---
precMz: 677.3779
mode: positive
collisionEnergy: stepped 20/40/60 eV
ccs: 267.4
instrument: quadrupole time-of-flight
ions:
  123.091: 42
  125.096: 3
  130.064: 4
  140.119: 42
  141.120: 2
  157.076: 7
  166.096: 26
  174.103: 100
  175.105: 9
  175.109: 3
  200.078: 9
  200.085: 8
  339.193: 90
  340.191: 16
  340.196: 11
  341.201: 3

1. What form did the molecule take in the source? [2M+H]+
2. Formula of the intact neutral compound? C18H22N6O
3. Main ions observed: 339.193 C18H23N6O+, 174.103 C10H12N3+, 166.096 C8H12N3O+, 140.119 C7H14N3+, 123.091 C7H11N2+
4. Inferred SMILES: Cc1cc(CC(C)NC(=O)Nc2cnn(-c3ccccc3)c2C)n[nH]1
5. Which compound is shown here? 1-(5-methyl-1-phenyl-1H-pyrazol-4-yl)-3-[1-(5-methyl-1H-pyrazol-3-yl)propan-2-yl]urea
